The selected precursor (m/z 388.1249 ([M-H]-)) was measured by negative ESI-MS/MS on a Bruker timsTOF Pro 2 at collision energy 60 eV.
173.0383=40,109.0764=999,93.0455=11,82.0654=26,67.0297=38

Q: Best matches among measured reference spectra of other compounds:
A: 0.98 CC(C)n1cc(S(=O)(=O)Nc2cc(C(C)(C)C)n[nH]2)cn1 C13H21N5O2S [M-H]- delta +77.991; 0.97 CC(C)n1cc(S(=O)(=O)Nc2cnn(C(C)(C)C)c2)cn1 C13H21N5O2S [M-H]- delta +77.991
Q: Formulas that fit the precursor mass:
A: C18H20FN5O2S (0.0 ppm), C18H17F2N5O3 (+5.7 ppm), C15H24FN5O2S2 (-8.7 ppm); 115 CHNOPSFCl formulas within 10 ppm
Q: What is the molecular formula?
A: C18H20FN5O2S
Q: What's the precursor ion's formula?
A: C18H19FN5O2S-
Q: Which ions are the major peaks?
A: 173.0383 C6H9N2O2S-, 109.0764 C6H9N2-, 67.0297 C3H3N2-
Q: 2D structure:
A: C(C)(C)n1cc(S(=O)(=O)Nc2c(-c3cccc(F)c3)n[nH]c2C2CC2)cn1
Q: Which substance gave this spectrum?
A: N-[5-cyclopropyl-3-(3-fluorophenyl)-1H-pyrazol-4-yl]-1-(propan-2-yl)-1H-pyrazole-4-sulfonamide
